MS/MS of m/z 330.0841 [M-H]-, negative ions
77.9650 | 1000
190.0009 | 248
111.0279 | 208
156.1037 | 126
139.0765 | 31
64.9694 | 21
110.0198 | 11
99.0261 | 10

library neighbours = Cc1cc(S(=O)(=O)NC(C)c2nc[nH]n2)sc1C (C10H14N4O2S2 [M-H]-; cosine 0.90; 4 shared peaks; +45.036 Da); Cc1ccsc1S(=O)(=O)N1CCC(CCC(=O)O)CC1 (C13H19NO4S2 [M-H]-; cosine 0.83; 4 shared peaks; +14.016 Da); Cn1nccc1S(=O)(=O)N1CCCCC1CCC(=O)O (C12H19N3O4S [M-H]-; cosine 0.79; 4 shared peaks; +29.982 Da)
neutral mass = 331.0912
candidate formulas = C14H21NO4S2 (+0.5 ppm), C11H17ClF3N3O3 (+1.0 ppm), C10H17F3N3O4P (+1.5 ppm), C19H16ClF2N (-7.7 ppm); 65 CHNOPSFCl formulas within 10 ppm
formula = C14H21NO4S2
fragments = 190.0009 C6H8NO2S2-; 156.1037 C8H14NO2-; 139.0765 C8H11O2-; 111.0279 C6H7S-; 77.9650 NO2S-
smiles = s1c(S(=O)(=O)NCC2CCC(C(=O)O)CC2)cc(C)c1C
instrument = Bruker timsTOF Pro 2
collision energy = 60 eV
ccs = 180.8
